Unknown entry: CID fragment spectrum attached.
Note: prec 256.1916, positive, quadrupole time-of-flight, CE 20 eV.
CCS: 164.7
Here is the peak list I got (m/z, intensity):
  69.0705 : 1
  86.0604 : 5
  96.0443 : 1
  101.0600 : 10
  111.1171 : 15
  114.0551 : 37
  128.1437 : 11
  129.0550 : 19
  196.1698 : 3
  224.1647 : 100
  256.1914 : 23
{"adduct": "[M+H]+", "formula": "C14H25NO3", "smiles": "O(C)C(=O)CCCC(=O)NC1CCC(C)(C)CC1"}
